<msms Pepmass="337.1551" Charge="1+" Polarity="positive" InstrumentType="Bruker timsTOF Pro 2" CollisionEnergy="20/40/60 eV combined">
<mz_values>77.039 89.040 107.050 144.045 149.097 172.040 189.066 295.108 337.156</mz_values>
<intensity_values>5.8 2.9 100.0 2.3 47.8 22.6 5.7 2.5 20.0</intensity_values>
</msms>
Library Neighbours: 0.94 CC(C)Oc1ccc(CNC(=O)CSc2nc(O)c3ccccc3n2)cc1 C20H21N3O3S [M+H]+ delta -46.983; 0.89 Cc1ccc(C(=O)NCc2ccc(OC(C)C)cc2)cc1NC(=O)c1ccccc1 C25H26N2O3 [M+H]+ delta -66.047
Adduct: [M+H]+
Formula: C20H20N2O3
Fragments: 172.040 C10H6NO2+, 149.097 C10H13O+, 107.050 C7H7O+
Diagnostic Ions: 107.050 = hydroxybenzyl, 77.039 = phenyl
Rdbe: 12
Groups: amide; benzene ring; pyridine
Smiles: CCCOc1ccc(CNC(=O)c2c[nH]c(=O)c3ccccc23)cc1
